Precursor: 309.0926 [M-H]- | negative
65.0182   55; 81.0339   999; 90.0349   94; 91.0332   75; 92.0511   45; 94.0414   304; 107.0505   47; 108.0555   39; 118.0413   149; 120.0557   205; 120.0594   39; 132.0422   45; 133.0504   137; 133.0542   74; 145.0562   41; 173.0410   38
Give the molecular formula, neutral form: C14H16ClFN4O
Name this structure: 5-[(2S,4R)-1-[(3-chloro-4-fluorophenyl)methyl]-4-methoxypyrrolidin-2-yl]-1H-1,2,4-triazole
Enter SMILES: COC1CC(c2ncn[nH]2)N(Cc2ccc(F)c(Cl)c2)C1
Which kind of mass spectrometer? Bruker timsTOF Pro 2
CE: 60 eV
CCS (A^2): 173.1
